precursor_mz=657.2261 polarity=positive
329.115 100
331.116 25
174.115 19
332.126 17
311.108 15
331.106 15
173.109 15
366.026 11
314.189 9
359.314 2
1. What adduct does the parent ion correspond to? [2M+H]+
2. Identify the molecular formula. C17H17ClN4O
3. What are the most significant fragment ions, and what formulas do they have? 174.115 C11H14N2+
4. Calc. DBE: 11
5. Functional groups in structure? amide, aniline nitrogen, benzene ring, pyrimidine, aryl chloride
6. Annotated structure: Clc1cnc(C)nc1C(=O)N1CCN(C2CC2)c2ccccc21
7. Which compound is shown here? 1-(5-chloro-2-methylpyrimidine-4-carbonyl)-4-cyclopropyl-1,2,3,4-tetrahydroquinoxaline
8. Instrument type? Bruker timsTOF Pro 2
9. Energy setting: 20/40/60 eV combined
10. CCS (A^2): 235.3
